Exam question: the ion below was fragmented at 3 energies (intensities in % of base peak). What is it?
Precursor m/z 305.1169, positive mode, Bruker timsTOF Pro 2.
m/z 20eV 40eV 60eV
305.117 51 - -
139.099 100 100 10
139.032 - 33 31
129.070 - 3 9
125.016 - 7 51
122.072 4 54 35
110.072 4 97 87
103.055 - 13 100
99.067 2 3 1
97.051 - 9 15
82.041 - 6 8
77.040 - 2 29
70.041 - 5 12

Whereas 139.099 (C6H11N4+) is the most intense fragment under gentle conditions, 103.055 (C8H7+) prevails under harsh ones.
Question: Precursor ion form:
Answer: [M+H]+
Question: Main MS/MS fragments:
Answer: 139.099 C6H11N4+; 139.032 C8H8Cl+; 125.016 C7H6Cl+; 122.072 C6H8N3+; 110.072 C5H8N3+; 103.055 C8H7+; 97.051 C3H5N4+; 77.040 C6H5+
Question: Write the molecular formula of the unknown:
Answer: C15H17ClN4O
Question: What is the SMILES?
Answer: c1ccc(Cl)cc1CCC(=O)NCc1nncn1C1CC1
